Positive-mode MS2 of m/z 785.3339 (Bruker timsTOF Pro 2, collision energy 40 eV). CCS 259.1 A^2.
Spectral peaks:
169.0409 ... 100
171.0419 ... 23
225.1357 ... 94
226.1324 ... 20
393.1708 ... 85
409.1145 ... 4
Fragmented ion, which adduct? [2M+H]+. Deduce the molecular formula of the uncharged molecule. C19H25ClN4O3. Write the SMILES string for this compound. COc1ccc(C(C)NC2CCN(c3cc(=O)n(C)c(=O)n3C)C2)c(Cl)c1.
